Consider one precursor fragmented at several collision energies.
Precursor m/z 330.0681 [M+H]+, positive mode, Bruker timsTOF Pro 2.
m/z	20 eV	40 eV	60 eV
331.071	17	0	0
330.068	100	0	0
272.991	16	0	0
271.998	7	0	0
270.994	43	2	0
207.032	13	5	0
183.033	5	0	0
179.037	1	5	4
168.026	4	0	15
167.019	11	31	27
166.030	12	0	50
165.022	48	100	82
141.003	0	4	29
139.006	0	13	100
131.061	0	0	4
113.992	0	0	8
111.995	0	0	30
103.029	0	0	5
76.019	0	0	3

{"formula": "C13H16ClN3O3S", "smiles": "CC(C)NC(=O)CS(=O)(=O)Cc1cn2cc(Cl)ccc2n1"}
